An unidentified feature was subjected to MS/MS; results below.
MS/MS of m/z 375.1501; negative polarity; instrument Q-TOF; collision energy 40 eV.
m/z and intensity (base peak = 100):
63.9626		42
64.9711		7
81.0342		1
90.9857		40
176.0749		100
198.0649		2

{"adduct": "[M-H]-", "precursor_ion": "C18H23N4O3S-", "fragments": "176.0749 C7H14NO2S-, 90.9857 C2H3O2S-, 64.9711 HO2S-, 63.9626 O2S-", "formula": "C18H24N4O3S", "groups": "sulfone; urea; benzene ring; pyrazole", "smiles": "c1c(NC(=O)N2CCC(C)(C)S(=O)(=O)CC2)cnn1Cc1ccccc1"}
